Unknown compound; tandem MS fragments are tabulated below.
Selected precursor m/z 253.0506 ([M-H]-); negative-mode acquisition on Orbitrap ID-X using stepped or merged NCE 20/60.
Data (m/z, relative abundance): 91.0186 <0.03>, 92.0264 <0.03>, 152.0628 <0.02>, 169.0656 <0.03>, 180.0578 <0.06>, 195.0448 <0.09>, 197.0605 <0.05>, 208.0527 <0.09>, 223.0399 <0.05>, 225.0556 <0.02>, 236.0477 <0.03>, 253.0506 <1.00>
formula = C15H10O4
name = 3,7-dihydroxyflavone
smiles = O=c1c(O)c(-c2ccccc2)oc2cc(O)ccc12
reported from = Zuccagnia punctata
